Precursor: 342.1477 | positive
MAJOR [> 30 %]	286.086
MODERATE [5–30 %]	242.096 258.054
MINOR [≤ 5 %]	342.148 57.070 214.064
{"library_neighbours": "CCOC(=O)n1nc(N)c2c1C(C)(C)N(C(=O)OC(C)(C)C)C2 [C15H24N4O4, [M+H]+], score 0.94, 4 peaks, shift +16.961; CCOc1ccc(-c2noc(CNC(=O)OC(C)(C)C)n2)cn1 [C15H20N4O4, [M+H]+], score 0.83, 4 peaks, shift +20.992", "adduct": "[M+H]+", "neutral_mass": "341.1409", "formula": "C15H23N3O4S", "smiles": "CCOC(=O)c1csc(N2CCN(C(=O)OC(C)(C)C)CC2)n1", "instrument": "Orbitrap ID-X", "collision_energy": "NCE 15%"}
